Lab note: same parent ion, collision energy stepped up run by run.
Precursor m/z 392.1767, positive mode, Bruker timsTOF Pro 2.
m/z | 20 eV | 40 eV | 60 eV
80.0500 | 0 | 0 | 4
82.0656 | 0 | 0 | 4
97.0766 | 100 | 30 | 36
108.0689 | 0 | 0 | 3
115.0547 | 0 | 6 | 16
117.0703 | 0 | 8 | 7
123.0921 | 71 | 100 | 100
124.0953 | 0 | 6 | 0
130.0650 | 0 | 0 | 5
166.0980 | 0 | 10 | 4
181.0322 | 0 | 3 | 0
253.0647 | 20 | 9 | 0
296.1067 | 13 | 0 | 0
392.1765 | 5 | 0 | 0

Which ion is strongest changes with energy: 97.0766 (C5H9N2+) at the low end, 123.0921 (C7H11N2+) at the high end.
Adduct	[M+H]+
Fragments	296.1067 C13H18N3O3S+; 253.0647 C11H13N2O3S+; 123.0921 C7H11N2+; 115.0547 C9H7+; 97.0766 C5H9N2+
Formula	C18H25N5O3S
Smiles	CNS(=O)(=O)c1cccc2c1CCN(C(=O)NC(C)c1cnn(C)c1C)C2
Name	N-[1-(1,5-dimethyl-1H-pyrazol-4-yl)ethyl]-5-(methylsulfamoyl)-1,2,3,4-tetrahydroisoquinoline-2-carboxamide
